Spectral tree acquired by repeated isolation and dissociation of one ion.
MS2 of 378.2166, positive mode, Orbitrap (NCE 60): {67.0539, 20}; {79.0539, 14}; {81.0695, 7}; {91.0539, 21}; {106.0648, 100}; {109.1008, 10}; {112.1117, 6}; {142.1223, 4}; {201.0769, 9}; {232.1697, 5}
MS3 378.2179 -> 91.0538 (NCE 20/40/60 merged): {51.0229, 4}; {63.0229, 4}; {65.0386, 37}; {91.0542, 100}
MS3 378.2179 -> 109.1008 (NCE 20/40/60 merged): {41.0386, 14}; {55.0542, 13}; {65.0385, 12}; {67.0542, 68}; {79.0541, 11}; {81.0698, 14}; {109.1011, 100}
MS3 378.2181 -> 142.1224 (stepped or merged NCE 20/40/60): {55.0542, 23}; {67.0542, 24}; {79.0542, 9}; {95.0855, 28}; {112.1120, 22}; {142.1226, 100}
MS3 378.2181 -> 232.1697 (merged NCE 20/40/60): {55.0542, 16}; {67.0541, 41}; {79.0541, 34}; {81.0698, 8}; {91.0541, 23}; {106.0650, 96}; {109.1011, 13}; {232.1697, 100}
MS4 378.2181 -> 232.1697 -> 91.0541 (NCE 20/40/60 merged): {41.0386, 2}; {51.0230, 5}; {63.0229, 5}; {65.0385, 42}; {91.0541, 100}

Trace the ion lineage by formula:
C23H28N3O2+ -(C16H21N3O2)-> C7H7+
C23H28N3O2+ -(C15H15N3O2)-> C8H13+
C23H28N3O2+ -(C15H12N2O)-> C8H16NO+
C23H28N3O2+ -(C8H6N2O)-> C15H22NO+ -(C8H15NO)-> C7H7+
{"adduct": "[M+H]+", "formula": "C23H27N3O2", "smiles": "O=C(NC1CCCCCC1CO)C(c1ccccc1)n1cnc2ccccc21"}
